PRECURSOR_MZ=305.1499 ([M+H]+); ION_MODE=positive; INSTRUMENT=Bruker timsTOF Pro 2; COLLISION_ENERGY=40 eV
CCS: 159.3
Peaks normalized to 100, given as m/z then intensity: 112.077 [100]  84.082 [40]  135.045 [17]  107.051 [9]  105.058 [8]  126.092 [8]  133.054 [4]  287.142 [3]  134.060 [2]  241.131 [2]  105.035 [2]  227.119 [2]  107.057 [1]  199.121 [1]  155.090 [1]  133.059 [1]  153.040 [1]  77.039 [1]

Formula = C16H20N2O4
Smiles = C(=O)(NCc1ccc(C(=O)O)cc1)C1CCCN(C(C)=O)C1
